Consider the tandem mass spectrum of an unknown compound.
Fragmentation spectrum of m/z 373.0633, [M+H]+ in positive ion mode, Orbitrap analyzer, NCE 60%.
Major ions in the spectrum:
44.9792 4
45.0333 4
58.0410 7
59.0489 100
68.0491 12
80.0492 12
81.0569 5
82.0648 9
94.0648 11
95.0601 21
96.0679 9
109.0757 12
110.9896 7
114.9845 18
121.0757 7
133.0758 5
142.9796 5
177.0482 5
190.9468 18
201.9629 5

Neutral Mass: 372.0562
Precursor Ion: C13H17N4O5S2+
Fragments: 201.9629 C6H4NO3S2+; 190.9468 C5H3O4S2+; 121.0757 C7H9N2+; 110.9896 C5H3OS+; 59.0489 C3H7O+; 45.0333 C2H5O+
Formula: C13H16N4O5S2
Rdbe: 8
Groups: carboxylic acid; methoxy; sulfonamide; thiophene
Smiles: COCCn1nnc2c1CCN(S(=O)(=O)c1cc(C(=O)O)cs1)C2
